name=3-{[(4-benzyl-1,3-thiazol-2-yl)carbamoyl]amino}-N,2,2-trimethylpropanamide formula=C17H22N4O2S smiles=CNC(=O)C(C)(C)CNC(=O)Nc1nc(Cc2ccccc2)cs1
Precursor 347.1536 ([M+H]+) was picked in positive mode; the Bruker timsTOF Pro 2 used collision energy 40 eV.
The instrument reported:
{91.055, 22} <C7H7+>; {113.018, 26} <C4H5N2S+>; {114.092, 114} <C6H12NO+>; {131.119, 181} <C6H15N2O+>; {138.997, 999} <C5H3N2OS+>; {191.064, 29} <C10H11N2S+>; {217.044, 560} <C11H9N2OS+>
